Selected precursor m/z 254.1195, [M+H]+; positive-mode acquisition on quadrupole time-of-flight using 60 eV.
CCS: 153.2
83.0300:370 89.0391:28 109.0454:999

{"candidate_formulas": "C13H16FNO3 (+3.2 ppm), C11H18F3NS (+4.0 ppm), C9H15N7S (+5.0 ppm), C13H19NO2S (-5.6 ppm); 14 CHNOPSFCl formulas within 10 ppm", "formula": "C13H16FNO3", "precursor_ion": "C13H17FNO3+", "fragments": "109.0454 C7H6F+", "diagnostic_ions": "109.0454 = fluorobenzyl", "rdbe": "6", "smiles": "O=C(Cc1cccc(F)c1)NC1(CO)CCOC1"}
